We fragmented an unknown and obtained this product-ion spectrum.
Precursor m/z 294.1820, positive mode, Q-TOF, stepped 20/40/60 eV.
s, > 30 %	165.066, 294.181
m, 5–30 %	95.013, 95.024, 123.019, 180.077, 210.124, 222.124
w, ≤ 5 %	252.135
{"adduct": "[M+H]+", "neutral_losses": "C3H6 (propene) to 252.135", "formula": "C15H23N3O3", "smiles": "CCCn1nc(C(=O)N(CC)CC2CCOC2)ccc1=O"}
